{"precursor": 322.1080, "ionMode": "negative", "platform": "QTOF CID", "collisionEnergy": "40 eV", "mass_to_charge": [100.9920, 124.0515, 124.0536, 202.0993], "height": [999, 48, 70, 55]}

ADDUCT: [M-H]-
NEUTRAL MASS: 323.1149
CANDIDATE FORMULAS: C14H18ClN5O2 (+1.2 ppm), C17H16F3NO2 (+6.1 ppm), C15H21N3OS2 (+8.3 ppm); 52 CHNOPSFCl formulas within 10 ppm
FORMULA: C14H18ClN5O2
FRAGMENTS: 202.0993 C11H12N3O-; 124.0515 C5H6N3O-; 100.9920 C3H2ClN2-
GROUPS: alcohol, pyrazole, pyrimidine, aryl chloride
SMILES: C1C(Cn2cc(Cl)cn2)CC(Nc2nc(C)cc(O)n2)C1O
